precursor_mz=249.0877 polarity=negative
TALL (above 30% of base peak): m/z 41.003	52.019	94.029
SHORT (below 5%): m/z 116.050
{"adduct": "[M+HCOO]-", "formula": "C11H12N2O2", "class": "Organoheterocyclic compounds > Indoles and derivatives > Indolyl carboxylic acids and derivatives", "groups": "carboxylic acid; primary amine; benzene ring; indole", "smiles": "O=C(O)C(N)Cc1c[nH]c2ccccc12", "name": "D-Tryptophan", "reported_from": "Atractylodes lancea, Solanum lycopersicum, Caenorhabditis elegans, Pisum sativum, among others", "instrument": "Orbitrap ID-X", "collision_energy": "NCE 60%"}
